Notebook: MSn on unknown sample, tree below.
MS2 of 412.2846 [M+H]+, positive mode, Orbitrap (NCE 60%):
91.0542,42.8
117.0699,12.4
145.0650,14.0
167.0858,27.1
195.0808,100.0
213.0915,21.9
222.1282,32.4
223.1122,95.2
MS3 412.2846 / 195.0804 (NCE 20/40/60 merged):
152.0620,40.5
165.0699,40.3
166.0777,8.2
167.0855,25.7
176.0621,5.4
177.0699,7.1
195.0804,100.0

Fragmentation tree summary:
C26H38NO3+, minus C12H27NO2 gives C14H11O+
Proposed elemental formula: C26H37NO3. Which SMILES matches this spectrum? CC(C)C(=O)Oc1ccc(CO)cc1C(CCN(C(C)C)C(C)C)c1ccccc1. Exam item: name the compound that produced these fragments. Fesoterodine.
